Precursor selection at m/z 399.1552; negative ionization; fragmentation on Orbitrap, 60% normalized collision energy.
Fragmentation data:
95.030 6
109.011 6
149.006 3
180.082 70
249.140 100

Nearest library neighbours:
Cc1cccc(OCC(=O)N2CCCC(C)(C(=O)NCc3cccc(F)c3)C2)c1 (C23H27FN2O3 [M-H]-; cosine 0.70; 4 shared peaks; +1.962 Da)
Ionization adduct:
[M-H]-
Formula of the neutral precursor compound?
C22H25FN2O2S
Note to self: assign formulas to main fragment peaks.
109.011 C6H5S-, 95.030 C6H4F-
Common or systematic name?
N-[(3-FLUOROPHENYL)METHYL]-3-METHYL-1-[2-(PHENYLSULFANYL)ACETYL]PIPERIDINE-3-CARBOXAMIDE
Compound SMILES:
CC1(C(=O)NCc2cccc(F)c2)CCCN(C(=O)CSc2ccccc2)C1
